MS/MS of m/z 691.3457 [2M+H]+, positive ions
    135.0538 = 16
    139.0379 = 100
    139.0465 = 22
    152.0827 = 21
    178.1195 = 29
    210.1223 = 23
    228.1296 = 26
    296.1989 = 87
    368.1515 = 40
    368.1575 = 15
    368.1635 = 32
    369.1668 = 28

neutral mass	345.1689
formula	C18H23N3O4
fragments	152.0827 C7H10N3O+, 139.0379 C7H7O3+, 135.0538 C7H7N2O+
groups	carboxylic acid, amide, furan, pyrazole
smiles	Cc1oc(CNC(=O)c2cc(C3CC3)n(C(C)(C)C)n2)cc1C(=O)O
instrument	Bruker timsTOF Pro 2
collision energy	60 eV
ccs	246.9
